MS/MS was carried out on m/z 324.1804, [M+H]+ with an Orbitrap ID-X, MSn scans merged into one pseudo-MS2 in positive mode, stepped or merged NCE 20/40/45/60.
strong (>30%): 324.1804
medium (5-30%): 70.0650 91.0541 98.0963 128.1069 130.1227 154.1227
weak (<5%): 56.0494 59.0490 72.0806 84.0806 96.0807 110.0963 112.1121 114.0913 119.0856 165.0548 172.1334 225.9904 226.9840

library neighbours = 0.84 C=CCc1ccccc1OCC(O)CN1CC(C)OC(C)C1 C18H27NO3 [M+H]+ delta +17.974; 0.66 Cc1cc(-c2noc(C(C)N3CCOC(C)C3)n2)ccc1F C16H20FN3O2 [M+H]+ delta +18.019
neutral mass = 323.1733
formula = C17H25NO5
groups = ester; alcohol; methoxy; tertiary amine; benzene ring; morpholine
smiles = COC(=O)c1ccc(OCC(O)CN2CC(C)OC(C)C2)cc1
